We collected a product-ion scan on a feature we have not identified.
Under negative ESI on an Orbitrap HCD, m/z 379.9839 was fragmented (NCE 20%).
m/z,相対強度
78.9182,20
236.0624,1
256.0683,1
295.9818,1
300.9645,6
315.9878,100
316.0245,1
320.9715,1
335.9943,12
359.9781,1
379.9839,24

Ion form [M-H]-; neutral M computed as 379.9839 + 1.0073 = 380.9912.
Allowing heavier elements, C15H10BrF2N3O2 fits at -3.3 ppm (RDBE 11).
Breaking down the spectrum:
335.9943 C14H9BrF2N3-, loss of carbon dioxide (CO2)
315.9878 C14H8BrFN3-, loss of CHFO2
78.9182 Br-, loss of C15H9F2N3O2; bromide
Substructures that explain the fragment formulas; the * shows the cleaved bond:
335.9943 *c1cc2c(ncn2C)c(F)c1Nc1ccc(Br)cc1F
Identified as Cn1cnc2c(F)c(Nc3ccc(Br)cc3F)c(C(=O)O)cc21 (molecular formula C15H10BrF2N3O2).
